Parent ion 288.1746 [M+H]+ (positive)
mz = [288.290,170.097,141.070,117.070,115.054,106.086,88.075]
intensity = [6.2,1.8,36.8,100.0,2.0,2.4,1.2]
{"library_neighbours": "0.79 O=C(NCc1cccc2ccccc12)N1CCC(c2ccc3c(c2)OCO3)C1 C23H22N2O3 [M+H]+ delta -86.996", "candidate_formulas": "C21H21N (-0.3 ppm), C13H25N3O2S (+2.0 ppm), C8H20F3N7O (-2.9 ppm); 6 CHNOPSFCl formulas within 5 ppm", "formula": "C21H21N", "precursor_ion": "C21H22N+", "class": "Benzenoids > Naphthalenes", "name": "Naftifine", "smiles": "CN(CC=Cc1ccccc1)Cc1cccc2ccccc12", "instrument": "Orbitrap ID-X", "collision_energy": "NCE 30%"}
